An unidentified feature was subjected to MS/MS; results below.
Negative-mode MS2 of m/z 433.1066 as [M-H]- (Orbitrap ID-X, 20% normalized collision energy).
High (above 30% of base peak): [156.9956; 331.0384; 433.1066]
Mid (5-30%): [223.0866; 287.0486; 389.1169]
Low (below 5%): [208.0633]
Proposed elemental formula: C20H22N2O7S
Give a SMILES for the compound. N(CC(=O)O)C(=O)c1ccccc1NS(=O)(=O)c1ccc(OC(=O)C(C)(C)C)cc1
Can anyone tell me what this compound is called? Sivelestat
